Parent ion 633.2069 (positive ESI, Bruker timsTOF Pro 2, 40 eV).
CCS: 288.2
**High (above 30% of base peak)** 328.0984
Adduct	[2M+Na]+
Formula	C16H19NO3S
